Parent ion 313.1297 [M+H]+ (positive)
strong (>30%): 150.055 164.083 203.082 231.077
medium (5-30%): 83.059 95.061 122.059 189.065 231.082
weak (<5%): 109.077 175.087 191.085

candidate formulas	C16H16N4O3 (+0.6 ppm), C14H18F2N4S (+1.3 ppm), C13H22F2O4S (+5.6 ppm), C9H21N4O6P (+8.2 ppm), C14H15F3N4O (+8.4 ppm); 42 CHNOPSFCl formulas within 10 ppm
formula	C16H16N4O3
fragments	231.077 C12H11N2O3+, 164.083 C8H10N3O+, 150.055 C8H8NO2+
smiles	Cc1cnn(Cc2cc(C(=O)Nc3c(C)cccc3O)no2)c1
name	N-(2-hydroxy-6-methylphenyl)-5-[(4-methyl-1H-pyrazol-1-yl)methyl]-1,2-oxazole-3-carboxamide
instrument	Bruker timsTOF Pro 2
collision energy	20 eV
ccs	184.9
